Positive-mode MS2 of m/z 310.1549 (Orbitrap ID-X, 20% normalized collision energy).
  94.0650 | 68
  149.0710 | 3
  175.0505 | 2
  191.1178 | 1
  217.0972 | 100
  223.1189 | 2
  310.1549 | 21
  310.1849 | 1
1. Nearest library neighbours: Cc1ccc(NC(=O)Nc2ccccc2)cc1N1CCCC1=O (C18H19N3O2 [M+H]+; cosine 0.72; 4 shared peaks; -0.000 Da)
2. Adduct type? [M+H]+
3. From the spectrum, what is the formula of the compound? C18H19N3O2
4. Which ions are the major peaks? 217.0972 C12H13N2O2+; 149.0710 C8H9N2O+; 94.0650 C6H8N+
5. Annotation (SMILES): Cc1c(NC(=O)Nc2ccccc2)cccc1NC(=O)C1CC1
